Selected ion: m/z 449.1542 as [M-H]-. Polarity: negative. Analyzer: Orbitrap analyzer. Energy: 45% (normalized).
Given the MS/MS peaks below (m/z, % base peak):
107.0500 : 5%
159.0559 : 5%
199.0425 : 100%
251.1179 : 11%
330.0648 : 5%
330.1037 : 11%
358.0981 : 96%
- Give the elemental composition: C25H26N2O4S
- Output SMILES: CCOc1ccc(C)cc1S(=O)(=O)Nc1ccc2c(c1)CCC(=O)N2Cc1ccccc1
